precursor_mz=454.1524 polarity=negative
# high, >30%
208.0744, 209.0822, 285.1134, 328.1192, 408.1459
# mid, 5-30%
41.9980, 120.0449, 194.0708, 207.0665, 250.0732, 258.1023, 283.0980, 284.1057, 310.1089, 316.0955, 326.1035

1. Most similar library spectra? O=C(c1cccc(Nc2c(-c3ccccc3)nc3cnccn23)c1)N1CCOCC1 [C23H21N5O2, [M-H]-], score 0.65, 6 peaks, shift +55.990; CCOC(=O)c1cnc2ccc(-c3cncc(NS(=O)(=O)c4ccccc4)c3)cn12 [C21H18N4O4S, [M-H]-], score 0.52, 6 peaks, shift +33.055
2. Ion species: [M+HCOO]-
3. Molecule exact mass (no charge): 409.1539
4. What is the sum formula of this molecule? C24H19N5O2
5. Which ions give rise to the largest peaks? 408.1459 C24H18N5O2-, 328.1192 C19H14N5O-, 41.9980 CNO-
6. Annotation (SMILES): O=C(NCc1ccco1)c1cccc(Nc2c(-c3ccccc3)nc3cnccn23)c1
7. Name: N-[(FURAN-2-YL)METHYL]-3-({2-PHENYLIMIDAZO[1,2-A]PYRAZIN-3-YL}AMINO)BENZAMIDE
8. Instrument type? Orbitrap ID-X
9. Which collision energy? 60% (normalized)
